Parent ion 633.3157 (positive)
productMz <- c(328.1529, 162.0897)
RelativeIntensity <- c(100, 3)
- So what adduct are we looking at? [2M+Na]+
- Monoisotopic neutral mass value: 305.1627
- State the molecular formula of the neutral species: C17H23NO4
- Assign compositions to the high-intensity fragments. 328.1529 C17H23NNaO4+
- Which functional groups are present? carboxylic acid, amide, methoxy, benzene ring, piperidine
- Any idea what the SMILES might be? COc1ccc(CC(=O)N2CCCCC2CCC(=O)O)cc1
- MS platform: Bruker timsTOF Pro 2
- Collision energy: 40 eV
- Collision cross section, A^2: 239.8
